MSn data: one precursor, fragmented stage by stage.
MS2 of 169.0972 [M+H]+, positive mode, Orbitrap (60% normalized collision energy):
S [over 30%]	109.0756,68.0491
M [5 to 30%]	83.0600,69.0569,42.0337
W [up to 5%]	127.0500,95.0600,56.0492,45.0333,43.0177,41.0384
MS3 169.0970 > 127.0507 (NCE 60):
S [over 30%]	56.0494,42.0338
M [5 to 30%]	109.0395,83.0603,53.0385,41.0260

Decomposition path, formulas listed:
C8H13N2O2+ -(C3H6)-> C5H7N2O2+
1. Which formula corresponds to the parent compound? C8H12N2O2
2. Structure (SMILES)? Cc1n[nH]c(C)c1CCC(=O)O
